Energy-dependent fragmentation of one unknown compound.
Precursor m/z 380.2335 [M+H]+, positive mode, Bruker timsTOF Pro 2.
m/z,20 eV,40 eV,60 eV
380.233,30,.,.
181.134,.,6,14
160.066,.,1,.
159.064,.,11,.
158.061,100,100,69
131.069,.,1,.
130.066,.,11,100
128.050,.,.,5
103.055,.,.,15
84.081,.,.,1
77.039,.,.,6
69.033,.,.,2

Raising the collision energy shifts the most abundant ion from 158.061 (C10H8NO+) to 130.066 (C9H8N+).
1. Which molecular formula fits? C23H29N3O2
2. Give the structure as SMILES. Cn1ccc2ccc(C(=O)N3CCC(C4CCN(C(=O)C5CC5)CC4)C3)cc21
